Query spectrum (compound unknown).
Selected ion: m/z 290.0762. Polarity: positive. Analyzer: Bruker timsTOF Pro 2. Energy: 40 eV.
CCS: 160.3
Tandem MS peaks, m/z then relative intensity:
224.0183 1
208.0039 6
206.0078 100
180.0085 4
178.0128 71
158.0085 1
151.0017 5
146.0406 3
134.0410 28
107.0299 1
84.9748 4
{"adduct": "[M+H]+", "formula": "C14H12FN3OS", "rdbe": "10", "groups": "amide, nitrile, benzene ring, thiazole, aryl fluoride", "smiles": "CN(CCC#N)C(=O)c1csc(-c2ccccc2F)n1"}
